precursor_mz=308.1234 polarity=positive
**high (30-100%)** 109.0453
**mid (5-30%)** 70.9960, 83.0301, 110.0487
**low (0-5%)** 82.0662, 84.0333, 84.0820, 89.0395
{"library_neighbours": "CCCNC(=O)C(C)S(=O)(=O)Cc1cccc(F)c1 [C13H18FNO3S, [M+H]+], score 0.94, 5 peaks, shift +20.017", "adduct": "[M+H]+", "formula": "C15H18FN3OS", "name": "4-[(4-fluorophenyl)methoxy]-1-[(1,2,3-thiadiazol-4-yl)methyl]piperidine", "smiles": "n1nscc1CN1CCC(OCc2ccc(F)cc2)CC1", "instrument": "Bruker timsTOF Pro 2", "collision_energy": "60 eV", "ccs": "174.4"}
